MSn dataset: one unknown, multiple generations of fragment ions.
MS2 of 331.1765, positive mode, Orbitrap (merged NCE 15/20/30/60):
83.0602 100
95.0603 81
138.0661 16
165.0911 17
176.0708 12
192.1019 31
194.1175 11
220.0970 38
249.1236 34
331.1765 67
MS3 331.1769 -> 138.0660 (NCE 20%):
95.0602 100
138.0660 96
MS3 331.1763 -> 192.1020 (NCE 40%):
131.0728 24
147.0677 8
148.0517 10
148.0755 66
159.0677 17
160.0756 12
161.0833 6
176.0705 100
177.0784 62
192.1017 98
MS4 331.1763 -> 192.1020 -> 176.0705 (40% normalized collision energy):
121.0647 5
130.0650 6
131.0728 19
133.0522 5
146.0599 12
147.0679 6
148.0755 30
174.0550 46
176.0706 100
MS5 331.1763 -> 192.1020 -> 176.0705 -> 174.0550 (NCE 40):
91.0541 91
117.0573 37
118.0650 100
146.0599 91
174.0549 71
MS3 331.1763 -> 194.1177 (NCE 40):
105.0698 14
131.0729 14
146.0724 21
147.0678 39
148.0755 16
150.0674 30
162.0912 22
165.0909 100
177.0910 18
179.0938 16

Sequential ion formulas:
C17H23N4O3+ -(C11H15NO2)-> C6H8N3O+
C17H23N4O3+ -(C6H9N3O)-> C11H14NO2+ -(CH4)-> C10H10NO2+ -(H2)-> C10H8NO2+
C17H23N4O3+ -(C6H7N3O)-> C11H16NO2+
1. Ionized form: [M+H]+
2. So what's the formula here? C17H22N4O3
3. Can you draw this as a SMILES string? COc1cc2c(cc1OC)CN(C(=O)NCc1cn[nH]c1C)CC2
